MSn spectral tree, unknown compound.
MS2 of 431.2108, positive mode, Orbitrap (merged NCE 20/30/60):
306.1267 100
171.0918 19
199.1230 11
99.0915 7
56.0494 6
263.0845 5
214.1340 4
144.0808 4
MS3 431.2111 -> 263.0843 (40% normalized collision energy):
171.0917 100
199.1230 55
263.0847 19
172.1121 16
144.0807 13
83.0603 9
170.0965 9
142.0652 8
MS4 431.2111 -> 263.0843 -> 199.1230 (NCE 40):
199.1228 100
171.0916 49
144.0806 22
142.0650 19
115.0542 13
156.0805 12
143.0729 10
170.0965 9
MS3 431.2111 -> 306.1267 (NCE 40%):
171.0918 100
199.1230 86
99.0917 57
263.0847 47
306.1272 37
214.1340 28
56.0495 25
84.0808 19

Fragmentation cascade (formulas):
C22H31N4O3S+ -(C9H16N2O)-> C13H15N2O2S+ -(O2S)-> C13H15N2+
C22H31N4O3S+ -(C7H11NO)-> C15H20N3O2S+
1. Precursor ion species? [M+H]+
2. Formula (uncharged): C22H30N4O3S
3. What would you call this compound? N-CYCLOHEXYL-4-(4-METHYL-1,1-DIOXIDO-5-PHENYL-3-ISOTHIAZOLYL)-1,4-DIAZEPANE-1-CARBOXAMIDE
4. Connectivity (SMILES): CC1=C(c2ccccc2)S(=O)(=O)N=C1N1CCCN(C(=O)NC2CCCCC2)CC1
